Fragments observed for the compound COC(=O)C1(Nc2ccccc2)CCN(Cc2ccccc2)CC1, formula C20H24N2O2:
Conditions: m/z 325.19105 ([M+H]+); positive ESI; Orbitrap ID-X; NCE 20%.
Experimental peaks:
<masses>91.05432 113.05952 232.13324 325.19102</masses>
<heights>5 23 100 50</heights>
<ion>"C7H7+" "C6H9O2+" "C14H18NO2+" "C20H25N2O2+"</ion>
